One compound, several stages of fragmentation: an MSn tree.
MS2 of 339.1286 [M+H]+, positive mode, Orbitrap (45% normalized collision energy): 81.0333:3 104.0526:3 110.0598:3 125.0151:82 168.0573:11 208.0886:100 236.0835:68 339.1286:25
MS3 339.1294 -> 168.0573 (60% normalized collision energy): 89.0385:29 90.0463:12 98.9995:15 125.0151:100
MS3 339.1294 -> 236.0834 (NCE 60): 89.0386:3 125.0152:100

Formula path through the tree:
C17H24ClN2OS+ -(C8H13NOS)-> C9H11ClN+
C17H24ClN2OS+ -(C4H9NS)-> C13H15ClNO+
{"formula": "C17H23ClN2OS", "smiles": "O=C(C1CCCN(Cc2ccccc2Cl)C1)N1CCSCC1"}
